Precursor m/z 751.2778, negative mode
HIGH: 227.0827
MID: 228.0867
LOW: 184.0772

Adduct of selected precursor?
[2M-H]-
Deduce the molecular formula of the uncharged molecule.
C22H20N2O4
What's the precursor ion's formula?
C44H39N4O8-
Main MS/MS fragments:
227.0827 C13H11N2O2-
Anyone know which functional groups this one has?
carboxylic acid; amide; methoxy; benzene ring; pyridine
Structure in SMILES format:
COc1ccc(-c2cncc(C(=O)NCC(C(=O)O)c3ccccc3)c2)cc1
Identify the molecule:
3-{[5-(4-methoxyphenyl)pyridin-3-yl]formamido}-2-phenylpropanoic acid
MS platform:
Bruker timsTOF Pro 2
Energy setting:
60 eV
CCS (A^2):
259.4
